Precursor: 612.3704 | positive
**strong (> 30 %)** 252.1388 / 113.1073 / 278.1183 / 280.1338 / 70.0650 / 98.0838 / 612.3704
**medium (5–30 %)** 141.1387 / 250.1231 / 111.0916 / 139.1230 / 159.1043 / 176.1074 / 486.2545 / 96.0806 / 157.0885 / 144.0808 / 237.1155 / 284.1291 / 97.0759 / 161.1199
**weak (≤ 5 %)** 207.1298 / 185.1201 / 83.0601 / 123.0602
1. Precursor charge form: [M+H]+
2. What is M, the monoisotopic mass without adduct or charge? 611.3636
3. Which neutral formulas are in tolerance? C37H46FN5O2 (-0.7 ppm), C25H55ClN9O2PS (+0.9 ppm), C29H47F2N7O5 (+4.0 ppm); 118 CHNOPSFCl formulas within 5 ppm
4. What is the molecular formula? C37H46FN5O2
5. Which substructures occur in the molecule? amide, tertiary amine, benzene ring, indole, piperazine, aryl fluoride
6. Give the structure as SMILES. C(CN1CCN(C(=O)c2cccc(Oc3ccc4c(c3)c(C)c(C)n4CCCN3CCN(C)CC3)c2)CC1)c1ccc(F)cc1
7. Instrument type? Orbitrap ID-X
8. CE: NCE 20/45/60 merged
